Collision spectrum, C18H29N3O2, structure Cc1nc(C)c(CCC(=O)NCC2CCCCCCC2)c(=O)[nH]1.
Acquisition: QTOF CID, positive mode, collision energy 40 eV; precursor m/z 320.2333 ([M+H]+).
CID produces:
dominant (over 30%): [137.072 151.087 179.082]
intermediate (5 to 30%): [96.045 110.061]
